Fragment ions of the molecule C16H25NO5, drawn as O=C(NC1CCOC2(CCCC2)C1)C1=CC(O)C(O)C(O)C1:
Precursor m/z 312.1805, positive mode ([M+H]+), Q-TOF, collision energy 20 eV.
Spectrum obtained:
>30%: 139.112,174.077,230.103,312.181
5-30%: 121.102,139.039,156.066,157.050
<5%: 93.070,95.086,111.044,138.056
